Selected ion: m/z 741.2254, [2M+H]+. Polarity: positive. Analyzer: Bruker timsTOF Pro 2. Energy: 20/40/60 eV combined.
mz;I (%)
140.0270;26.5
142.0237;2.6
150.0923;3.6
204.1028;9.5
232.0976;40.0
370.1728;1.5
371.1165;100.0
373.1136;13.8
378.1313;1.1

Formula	C20H19ClN2O3
Fragments	371.1165 C20H20ClN2O3+; 232.0976 C13H14NO3+; 204.1028 C12H14NO2+; 150.0923 C9H12NO+; 140.0270 C7H7ClN+
Smiles	O=C(C1CC(=O)N(c2ccccc2Cl)C1)N1CCc2c(O)cccc2C1
